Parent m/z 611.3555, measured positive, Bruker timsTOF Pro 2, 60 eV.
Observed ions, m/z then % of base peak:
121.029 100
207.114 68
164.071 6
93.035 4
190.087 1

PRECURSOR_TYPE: [2M+H]+
From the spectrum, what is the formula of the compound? C16H23N3O3
Fragment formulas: 207.114 C11H15N2O2+; 164.071 C9H10NO2+; 121.029 C7H5O2+
Annotation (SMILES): CCC(C)NC(=O)N1CCN(C(=O)c2cccc(O)c2)CC1
